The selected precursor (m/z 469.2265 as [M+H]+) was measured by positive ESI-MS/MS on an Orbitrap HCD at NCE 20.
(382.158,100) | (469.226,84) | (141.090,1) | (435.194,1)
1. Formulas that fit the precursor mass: C25H32N4O3S (-0.6 ppm), C24H40Cl2F2S (-0.8 ppm), C28H28F4N2 (+0.8 ppm), C18H35F3O10 (+2.1 ppm), C16H33ClN8O6 (-4.1 ppm); 97 CHNOPSFCl formulas within 5 ppm
2. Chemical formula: C25H32N4O3S
3. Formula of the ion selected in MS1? C25H33N4O3S+
4. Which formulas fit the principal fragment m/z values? 382.158 C21H24N3O2S+
5. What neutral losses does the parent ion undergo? C4H9NO (morpholine) to 382.158
6. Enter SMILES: COc1ccc(-n2c(NCCCN3CCOCC3)nc3sc4c(c3c2=O)CCCCC4)cc1
